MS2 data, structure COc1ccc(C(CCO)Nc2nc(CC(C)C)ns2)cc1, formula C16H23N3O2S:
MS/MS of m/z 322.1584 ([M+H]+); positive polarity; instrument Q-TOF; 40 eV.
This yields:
mz,intensity
121.066,100
135.081,57
165.092,9
147.082,9
105.071,8
120.058,5
158.075,4
91.055,3
103.055,2
